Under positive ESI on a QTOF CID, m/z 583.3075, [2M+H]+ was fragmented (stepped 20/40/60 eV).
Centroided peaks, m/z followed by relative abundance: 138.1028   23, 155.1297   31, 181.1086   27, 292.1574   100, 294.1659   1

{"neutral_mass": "291.1495", "precursor_ion": "C28H37F2N10O2+", "formula": "C14H18FN5O", "smiles": "CC(C)c1nnc(CNC(=O)Nc2ccccc2F)n1C"}
